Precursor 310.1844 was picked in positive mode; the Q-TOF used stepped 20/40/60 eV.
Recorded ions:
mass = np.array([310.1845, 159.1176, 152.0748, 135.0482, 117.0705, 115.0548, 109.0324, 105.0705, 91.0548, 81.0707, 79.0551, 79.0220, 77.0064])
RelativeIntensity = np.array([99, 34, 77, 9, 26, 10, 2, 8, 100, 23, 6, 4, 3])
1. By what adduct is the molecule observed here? [M+H]+
2. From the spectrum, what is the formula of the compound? C17H27NO2S
3. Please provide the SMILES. CCS(=O)(=O)CC(C)NC1CCC(C)(c2ccccc2)C1
